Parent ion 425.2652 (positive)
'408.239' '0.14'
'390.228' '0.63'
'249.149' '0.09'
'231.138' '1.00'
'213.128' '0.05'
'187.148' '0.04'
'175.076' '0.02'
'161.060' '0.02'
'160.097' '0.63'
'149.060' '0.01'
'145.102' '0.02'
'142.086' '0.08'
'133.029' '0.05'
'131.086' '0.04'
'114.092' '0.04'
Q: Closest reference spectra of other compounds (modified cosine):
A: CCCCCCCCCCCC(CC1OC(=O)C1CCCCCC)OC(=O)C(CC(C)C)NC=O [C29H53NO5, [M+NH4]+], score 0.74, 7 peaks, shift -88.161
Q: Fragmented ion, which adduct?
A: [M+NH4]+
Q: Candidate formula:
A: C22H33NO6
Q: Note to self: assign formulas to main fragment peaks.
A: 390.228 C22H32NO5+, 231.138 C15H19O2+, 160.097 C7H14NO3+
Q: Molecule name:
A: Berkedrimane B
Q: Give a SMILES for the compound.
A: CC(=O)NC(C(=O)OC1CCC(C)(C)C2CC=C3C(=O)OCC3(O)C12C)C(C)C
Q: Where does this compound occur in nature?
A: Penicillium solitum
Q: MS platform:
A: Orbitrap ID-X
Q: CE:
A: NCE 15
